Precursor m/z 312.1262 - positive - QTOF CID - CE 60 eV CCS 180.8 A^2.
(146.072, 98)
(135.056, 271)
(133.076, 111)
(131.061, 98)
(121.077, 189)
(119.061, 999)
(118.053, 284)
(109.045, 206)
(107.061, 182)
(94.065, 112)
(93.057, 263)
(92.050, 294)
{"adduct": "[M+H]+", "candidate_formulas": "C16H14FN5O (+2.2 ppm), C12H19F2NO6 (+2.8 ppm), C13H18FN5OS (-8.6 ppm), C11H21NO9 (-8.7 ppm), C13H24ClFNO2P (-9.0 ppm); 36 CHNOPSFCl formulas within 10 ppm", "formula": "C16H14FN5O", "diagnostic_ions": "109.045 = fluorobenzyl", "smiles": "Cc1ncccc1NC(=O)c1cn(Cc2cccc(F)c2)nn1"}
